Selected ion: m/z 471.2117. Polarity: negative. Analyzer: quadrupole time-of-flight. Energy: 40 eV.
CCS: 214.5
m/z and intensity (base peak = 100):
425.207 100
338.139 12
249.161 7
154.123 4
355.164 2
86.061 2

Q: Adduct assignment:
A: [M+HCOO]-
Q: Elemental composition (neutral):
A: C22H29F3N2O3
Q: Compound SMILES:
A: CC(C)C(=O)N1CCC(C(=O)NC2(c3cccc(C(F)(F)F)c3)CCOCC2)CC1
